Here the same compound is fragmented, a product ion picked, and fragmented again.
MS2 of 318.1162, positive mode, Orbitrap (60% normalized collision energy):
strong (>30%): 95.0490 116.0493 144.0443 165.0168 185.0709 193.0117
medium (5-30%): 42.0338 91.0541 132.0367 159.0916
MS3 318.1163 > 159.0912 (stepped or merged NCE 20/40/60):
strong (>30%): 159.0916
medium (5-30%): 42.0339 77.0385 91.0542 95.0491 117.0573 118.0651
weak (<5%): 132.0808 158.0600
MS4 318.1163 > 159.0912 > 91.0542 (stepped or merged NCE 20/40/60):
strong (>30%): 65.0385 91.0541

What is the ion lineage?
C15H14F2N5O+ -(C5H3F2N3O)-> C10H11N2+
{"adduct": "[M+H]+", "formula": "C15H13F2N5O", "smiles": "Cc1nn(-c2ccccc2)cc1C(=O)Nc1cnn(C(F)F)c1"}
